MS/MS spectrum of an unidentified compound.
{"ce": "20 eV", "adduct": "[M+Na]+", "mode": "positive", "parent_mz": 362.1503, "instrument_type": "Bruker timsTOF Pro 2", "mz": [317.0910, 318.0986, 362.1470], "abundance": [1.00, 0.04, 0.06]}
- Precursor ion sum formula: C16H22FN3NaO4+
- Which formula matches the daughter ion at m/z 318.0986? C14H16FN2NaO4+
- Observed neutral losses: C2H7N (dimethylamine or ethylamine) to 317.0910
- From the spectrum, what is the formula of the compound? C16H22FN3O4
- What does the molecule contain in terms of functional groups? amide, imide, aniline nitrogen, urea, benzene ring, aryl fluoride
- Best-matching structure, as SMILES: CCNC(=O)NC(=O)CNc1cc(F)ccc1OCC1CCCO1
